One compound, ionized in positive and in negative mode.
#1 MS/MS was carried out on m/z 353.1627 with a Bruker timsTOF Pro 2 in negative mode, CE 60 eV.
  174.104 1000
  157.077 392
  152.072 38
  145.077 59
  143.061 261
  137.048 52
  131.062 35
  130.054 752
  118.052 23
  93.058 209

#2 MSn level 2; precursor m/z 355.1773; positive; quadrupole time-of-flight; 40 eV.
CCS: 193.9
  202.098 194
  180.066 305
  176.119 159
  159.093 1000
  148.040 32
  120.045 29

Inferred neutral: 354.1700 from 353.1627 as [M-H]-; 354.1700 from 355.1773 as [M+H]+
Proposed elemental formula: C19H22N4O3. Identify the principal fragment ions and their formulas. from the [M-H]- precursor, 174.104 C10H12N3-; 157.077 C10H9N2-; 143.061 C9H7N2-; 130.054 C8H6N2-; 93.058 C6H7N-. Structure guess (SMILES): c1cccc2nc(CCCNC(=O)c3[nH]c(C)c(C(=O)OC)c3C)[nH]c12.
